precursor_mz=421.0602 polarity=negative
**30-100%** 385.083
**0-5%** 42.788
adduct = [M+Cl]-
formula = C22H14N2O5
smiles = O=C(O)c1cccc(NC(=O)c2ccc3c(c2)C(=O)N(c2ccccc2)C3=O)c1
instrument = Orbitrap ID-X
collision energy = NCE 20%
